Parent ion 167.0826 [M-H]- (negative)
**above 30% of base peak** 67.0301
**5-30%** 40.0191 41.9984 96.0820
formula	C8H12N2O2
fragments	67.0301 C3H3N2-
rdbe	4
smiles	O=C(O)c1ccnn1CC(C)C
name	1-ISOBUTYL-1H-PYRAZOLE-5-CARBOXYLIC ACID
instrument	Orbitrap ID-X
collision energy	NCE 60%
